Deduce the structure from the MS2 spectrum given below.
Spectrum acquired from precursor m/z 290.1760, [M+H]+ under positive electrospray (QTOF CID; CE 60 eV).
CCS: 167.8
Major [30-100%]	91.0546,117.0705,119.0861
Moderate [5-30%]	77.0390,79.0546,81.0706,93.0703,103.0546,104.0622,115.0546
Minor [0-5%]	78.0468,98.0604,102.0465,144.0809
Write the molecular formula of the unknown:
C17H23NO3
Inferred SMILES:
Cc1ccccc1CCNC(=O)C1CCCC(C(=O)O)C1
